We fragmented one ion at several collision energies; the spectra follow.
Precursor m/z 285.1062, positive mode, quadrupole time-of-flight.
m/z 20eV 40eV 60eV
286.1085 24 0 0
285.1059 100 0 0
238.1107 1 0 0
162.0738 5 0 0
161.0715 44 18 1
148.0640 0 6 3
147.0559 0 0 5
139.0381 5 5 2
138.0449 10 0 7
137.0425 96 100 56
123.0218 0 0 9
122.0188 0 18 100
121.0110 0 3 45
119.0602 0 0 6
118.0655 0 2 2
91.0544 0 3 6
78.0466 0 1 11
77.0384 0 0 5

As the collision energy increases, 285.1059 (C16H17N2OS+) gives way to 122.0188 (C7H6S+) as the dominant ion.
Q: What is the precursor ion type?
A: [M+H]+
Q: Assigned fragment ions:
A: 161.0715 C9H9N2O+; 137.0425 C8H9S+; 122.0188 C7H6S+; 121.0110 C7H5S+; 78.0466 C6H6+
Q: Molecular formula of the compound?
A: C16H16N2OS
Q: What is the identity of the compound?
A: 6-({[4-(methylsulfanyl)phenyl]methyl}amino)-2,3-dihydro-1H-isoindol-1-one
Q: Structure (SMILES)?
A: CSc1ccc(CNc2ccc3c(c2)C(=O)NC3)cc1
